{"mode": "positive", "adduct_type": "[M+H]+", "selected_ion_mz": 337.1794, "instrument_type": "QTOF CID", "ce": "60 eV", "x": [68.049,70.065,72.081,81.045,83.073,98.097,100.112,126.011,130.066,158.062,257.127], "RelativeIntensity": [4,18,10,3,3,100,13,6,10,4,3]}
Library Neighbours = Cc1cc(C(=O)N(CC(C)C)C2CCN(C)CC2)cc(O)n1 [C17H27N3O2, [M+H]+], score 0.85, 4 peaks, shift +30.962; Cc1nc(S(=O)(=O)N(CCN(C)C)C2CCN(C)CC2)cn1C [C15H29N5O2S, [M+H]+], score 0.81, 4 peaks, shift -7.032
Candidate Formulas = C12H22F2N6O3 (-0.1 ppm), C17H25ClN4O (+1.3 ppm), C18H28N2S2 (+8.1 ppm), C12H22F6N4 (-8.2 ppm); 40 CHNOPSFCl formulas within 10 ppm
Formula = C17H25ClN4O
Smiles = CCN(CC(=O)N1CCN(Cc2ccc(Cl)cn2)CC1)C1CC1
Name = 1-{4-[(5-chloropyridin-2-yl)methyl]piperazin-1-yl}-2-[cyclopropyl(ethyl)amino]ethan-1-one
